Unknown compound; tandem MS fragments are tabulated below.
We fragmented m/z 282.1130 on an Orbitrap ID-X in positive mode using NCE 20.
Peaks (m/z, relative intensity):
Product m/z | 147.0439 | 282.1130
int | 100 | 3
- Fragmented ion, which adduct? [M+H-H2O]+
- If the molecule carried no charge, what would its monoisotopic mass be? 299.1158
- Write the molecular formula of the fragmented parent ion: C17H16NO3+
- Annotated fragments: 147.0439 C9H7O2+
- Peaks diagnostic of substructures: 147.0439 = coumaroyl acylium
- Formula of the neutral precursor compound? C17H17NO4
- Structural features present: amide; phenol; alcohol; benzene ring
- Proposed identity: N-trans-p-Coumaroyloctopamine
- Structural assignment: O=C(C=Cc1ccc(O)cc1)NCC(O)c1ccc(O)cc1
